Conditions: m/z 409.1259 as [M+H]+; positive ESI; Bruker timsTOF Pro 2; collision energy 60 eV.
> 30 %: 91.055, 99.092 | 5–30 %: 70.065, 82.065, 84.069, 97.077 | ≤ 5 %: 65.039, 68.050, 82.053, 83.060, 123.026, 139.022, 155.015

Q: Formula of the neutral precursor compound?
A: C19H24N2O4S2
Q: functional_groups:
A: sulfonamide, benzene ring, piperazine
Q: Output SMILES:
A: c1(S(=O)(=O)N2CCN(S(=O)(=O)c3ccc(C)cc3)C(C)C2)ccc(C)cc1
